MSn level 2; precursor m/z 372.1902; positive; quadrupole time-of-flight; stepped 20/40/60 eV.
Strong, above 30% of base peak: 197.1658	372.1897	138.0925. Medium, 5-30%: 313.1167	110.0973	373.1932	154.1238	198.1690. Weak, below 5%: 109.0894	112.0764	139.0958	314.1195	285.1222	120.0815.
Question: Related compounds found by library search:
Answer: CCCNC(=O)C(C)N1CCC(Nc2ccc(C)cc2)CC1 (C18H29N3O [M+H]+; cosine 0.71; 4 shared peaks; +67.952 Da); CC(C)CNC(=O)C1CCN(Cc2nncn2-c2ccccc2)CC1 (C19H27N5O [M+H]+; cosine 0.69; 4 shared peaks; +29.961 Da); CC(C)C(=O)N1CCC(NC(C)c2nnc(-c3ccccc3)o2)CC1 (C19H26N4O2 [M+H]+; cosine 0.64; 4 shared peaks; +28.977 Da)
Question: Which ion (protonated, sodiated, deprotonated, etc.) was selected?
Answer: [M+H]+
Question: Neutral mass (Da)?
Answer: 371.1821
Question: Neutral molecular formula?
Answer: C18H24F3N3O2
Question: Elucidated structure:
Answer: CCCNC(=O)C1CCN(C(C)C(=O)Nc2ccc(F)c(F)c2F)CC1
